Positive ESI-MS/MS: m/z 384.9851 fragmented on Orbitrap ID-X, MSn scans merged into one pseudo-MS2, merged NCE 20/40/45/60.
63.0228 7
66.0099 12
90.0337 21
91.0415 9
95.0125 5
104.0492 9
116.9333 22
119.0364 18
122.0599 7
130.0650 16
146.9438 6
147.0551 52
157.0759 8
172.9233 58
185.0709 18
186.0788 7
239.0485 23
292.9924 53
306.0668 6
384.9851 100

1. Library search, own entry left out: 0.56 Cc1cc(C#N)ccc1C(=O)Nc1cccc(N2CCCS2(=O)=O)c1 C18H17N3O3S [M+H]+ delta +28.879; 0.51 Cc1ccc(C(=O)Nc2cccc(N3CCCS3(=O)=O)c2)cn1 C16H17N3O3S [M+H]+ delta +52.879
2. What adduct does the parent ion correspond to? [M+H]+
3. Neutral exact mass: 383.9779
4. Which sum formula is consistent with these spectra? C14H13BrN2O4S
5. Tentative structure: O=C(Nc1cccc(N2CCCS2(=O)=O)c1)c1ccc(Br)o1
